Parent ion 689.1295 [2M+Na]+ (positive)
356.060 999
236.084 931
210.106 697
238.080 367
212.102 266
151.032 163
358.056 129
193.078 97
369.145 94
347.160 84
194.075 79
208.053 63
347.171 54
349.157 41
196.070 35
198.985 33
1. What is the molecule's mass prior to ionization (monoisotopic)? 333.0705
2. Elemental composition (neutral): C13H19NO5S2
3. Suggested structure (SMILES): Cc1cc(C)c(S(=O)(=O)N2CC(C)(C)OCC2C(=O)O)s1
4. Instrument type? Bruker timsTOF Pro 2
5. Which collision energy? 60 eV
6. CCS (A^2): 252.0
